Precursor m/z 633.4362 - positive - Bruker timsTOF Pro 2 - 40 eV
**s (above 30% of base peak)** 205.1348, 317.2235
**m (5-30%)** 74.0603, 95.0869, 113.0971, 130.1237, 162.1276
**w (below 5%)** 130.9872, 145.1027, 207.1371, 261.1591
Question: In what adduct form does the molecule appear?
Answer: [2M+H]+
Question: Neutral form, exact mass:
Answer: 316.2151
Question: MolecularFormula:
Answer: C19H28N2O2
Question: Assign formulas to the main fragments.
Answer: 317.2235 C19H29N2O2+; 205.1348 C12H17N2O+; 130.1237 C7H16NO+
Question: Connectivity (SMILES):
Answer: Cc1ccccc1C1(CNC(=O)NC2CCOC(C)(C)C2)CC1
Question: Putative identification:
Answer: 1-(2,2-dimethyloxan-4-yl)-3-{[1-(2-methylphenyl)cyclopropyl]methyl}urea
